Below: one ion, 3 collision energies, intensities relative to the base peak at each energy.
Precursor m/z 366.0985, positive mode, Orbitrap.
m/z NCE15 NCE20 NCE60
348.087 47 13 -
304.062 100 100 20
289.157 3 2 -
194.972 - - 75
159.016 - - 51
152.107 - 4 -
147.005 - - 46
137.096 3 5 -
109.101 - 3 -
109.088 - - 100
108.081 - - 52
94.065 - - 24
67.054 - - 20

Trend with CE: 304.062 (C13H13F3NO2S+) dominant early, 109.088 (C7H11N+) dominant late.
adduct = [M+H]+
formula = C15H18F3NO4S
smiles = CC(CC(=O)O)C1CCCN(S(=O)(=O)c2ccc(F)c(F)c2F)C1
name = 3-[1-(2,3,4-trifluorobenzenesulfonyl)piperidin-3-yl]butanoic acid
